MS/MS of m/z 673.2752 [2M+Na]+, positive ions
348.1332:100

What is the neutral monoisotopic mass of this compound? 325.1426. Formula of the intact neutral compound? C18H19N3O3. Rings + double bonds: 11. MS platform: Bruker timsTOF Pro 2. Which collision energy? stepped 20/40/60 eV. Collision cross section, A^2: 252.4.
